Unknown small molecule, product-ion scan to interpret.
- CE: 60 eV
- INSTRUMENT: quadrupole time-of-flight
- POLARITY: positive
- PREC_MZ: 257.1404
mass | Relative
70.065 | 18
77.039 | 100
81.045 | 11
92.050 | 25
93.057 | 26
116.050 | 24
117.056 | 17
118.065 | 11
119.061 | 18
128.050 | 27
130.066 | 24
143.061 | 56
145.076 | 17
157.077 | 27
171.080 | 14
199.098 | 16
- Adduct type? [M+H]+
- Elemental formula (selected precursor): C14H17N4O+
- Peak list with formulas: 93.057 C6H7N+, 92.050 C6H6N+, 77.039 C6H5+
- Give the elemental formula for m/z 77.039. C6H5+
- Anyone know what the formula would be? C14H16N4O
- Which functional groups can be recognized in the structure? alcohol; aniline nitrogen; benzene ring; pyrrolidine; pyrimidine
- Canonical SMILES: c1c(Nc2ccccc2)ncnc1N1CCC(O)C1
- Which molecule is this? (3S)-1-[6-(phenylamino)pyrimidin-4-yl]pyrrolidin-3-ol
